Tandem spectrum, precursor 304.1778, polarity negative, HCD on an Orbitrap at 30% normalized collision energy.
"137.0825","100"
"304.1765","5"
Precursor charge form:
[M-H]-
Which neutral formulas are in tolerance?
C15H23N5O2 (-0.3 ppm), C15H31NOS2 (+1.2 ppm), C10H23F4N5O (+3.9 ppm), C14H27NO6 (+4.1 ppm), C12H24FN5O3 (-4.1 ppm); 6 CHNOPSFCl formulas within 5 ppm
So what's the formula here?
C15H23N5O2
Enter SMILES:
CC(=O)NC1(C(=O)N2CCC(c3ncn[nH]3)C2)CCCCC1
